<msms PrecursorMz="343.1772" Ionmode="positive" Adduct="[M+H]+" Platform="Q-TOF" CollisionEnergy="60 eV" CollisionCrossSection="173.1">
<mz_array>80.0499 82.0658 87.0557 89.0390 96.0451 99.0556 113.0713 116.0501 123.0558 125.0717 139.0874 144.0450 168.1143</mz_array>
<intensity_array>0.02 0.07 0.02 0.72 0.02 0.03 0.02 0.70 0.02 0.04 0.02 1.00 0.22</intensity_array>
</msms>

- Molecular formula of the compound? C18H22N4O3
- Write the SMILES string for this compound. C(CN1C(=O)NC2CN(C(=O)c3cc4ccccc4[nH]3)CCC21)OC
